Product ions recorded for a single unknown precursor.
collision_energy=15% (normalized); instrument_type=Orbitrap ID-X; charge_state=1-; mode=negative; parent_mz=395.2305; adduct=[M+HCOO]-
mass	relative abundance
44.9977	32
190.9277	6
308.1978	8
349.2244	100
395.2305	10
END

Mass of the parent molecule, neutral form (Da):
350.2318
Annotated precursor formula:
C19H31N4O5-
What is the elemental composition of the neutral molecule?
C18H30N4O3
Degrees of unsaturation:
6
What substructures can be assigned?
tertiary amine, urea, morpholine
Report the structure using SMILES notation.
CCc1onc(C)c1NC(=O)NCC1(N2CCOCC2)CCCCC1
